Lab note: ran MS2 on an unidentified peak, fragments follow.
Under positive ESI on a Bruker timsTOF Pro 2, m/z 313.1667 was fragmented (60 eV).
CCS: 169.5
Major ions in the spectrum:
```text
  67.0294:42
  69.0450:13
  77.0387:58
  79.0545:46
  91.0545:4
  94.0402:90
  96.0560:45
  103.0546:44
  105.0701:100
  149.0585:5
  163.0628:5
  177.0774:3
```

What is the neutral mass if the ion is [M+H]+? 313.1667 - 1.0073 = 312.1594 Da.
Taking C17H20N4O2 from the 31 candidates at 10 ppm (+2.6 ppm error, RDBE 10).
Explained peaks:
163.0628 C7H7N4O+, loss of C10H14O
105.0701 C8H9+, loss of C9H12N4O2
103.0546 C8H7+, loss of C9H14N4O2
96.0560 C4H6N3+, loss of C13H15NO2
94.0402 C4H4N3+, loss of C13H17NO2
91.0545 C7H7+, loss of C10H14N4O2; benzyl/tropylium
79.0545 C6H7+, loss of C11H14N4O2
77.0387 C6H5+, loss of C11H16N4O2; phenyl
Putative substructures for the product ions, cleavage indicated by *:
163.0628 *CCN(*)C(=O)c1nccnc1N
105.0701 *CCc1ccccc1
103.0546 *CCc1ccccc1
96.0560 *c1nccnc1N
Here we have 3-amino-N-(oxolan-3-yl)-N-(2-phenylethyl)pyrazine-2-carboxamide, C17H20N4O2, whose SMILES is Nc1nccnc1C(=O)N(CCc1ccccc1)C1CCOC1.
